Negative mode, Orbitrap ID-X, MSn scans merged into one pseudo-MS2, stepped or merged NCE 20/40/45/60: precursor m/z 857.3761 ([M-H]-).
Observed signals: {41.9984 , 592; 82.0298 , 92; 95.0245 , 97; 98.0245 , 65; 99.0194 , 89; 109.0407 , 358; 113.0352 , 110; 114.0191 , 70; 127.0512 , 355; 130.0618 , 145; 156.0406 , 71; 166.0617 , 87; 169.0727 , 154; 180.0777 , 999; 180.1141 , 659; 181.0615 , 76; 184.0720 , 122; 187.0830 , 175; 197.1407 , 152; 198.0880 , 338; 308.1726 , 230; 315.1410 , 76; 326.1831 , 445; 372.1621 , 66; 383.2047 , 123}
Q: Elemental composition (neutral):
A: C33H54N12O15
Q: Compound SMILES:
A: CC(NC(=O)C1CCC(=O)N1)C(=O)NC(CCCCN)C(=O)NC(CO)C(=O)NC(CCC(N)=O)C(=O)NCC(=O)NCC(=O)NC(CO)C(=O)NC(CC(N)=O)C(=O)O
Q: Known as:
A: Nonathymulin
